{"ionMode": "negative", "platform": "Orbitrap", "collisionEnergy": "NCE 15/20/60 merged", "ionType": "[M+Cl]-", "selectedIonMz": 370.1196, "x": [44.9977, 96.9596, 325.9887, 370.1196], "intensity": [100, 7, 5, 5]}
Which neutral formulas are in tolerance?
C14H26NO6P (+1.3 ppm), C16H22ClN5O (-3.3 ppm), C13H25N3O5S (-3.9 ppm), C9H21F4N7S (-4.0 ppm); 22 CHNOPSFCl formulas within 5 ppm
What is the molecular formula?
C16H22ClN5O
Structure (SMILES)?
CC(NCC1(c2ccc(Cl)cc2)CCOCC1)c1nnnn1C
